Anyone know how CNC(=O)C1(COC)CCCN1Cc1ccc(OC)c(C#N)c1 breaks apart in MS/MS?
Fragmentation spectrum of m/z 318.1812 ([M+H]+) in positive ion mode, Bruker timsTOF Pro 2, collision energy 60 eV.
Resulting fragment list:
(65.0398,5)(C5H5+) (77.0395,21)(C6H5+) (89.0395,2)(C7H5+) (90.0463,2)(C7H6+) (91.0548,100)(C7H7+) (103.0425,10)(C7H5N+) (105.0343,4)(C7H5O+) (117.0581,11)(C8H7N+) (118.0657,8)(C8H8N+) (119.0497,12)(C8H7O+) (146.0608,43)(C9H8NO+)
Collision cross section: 182.0
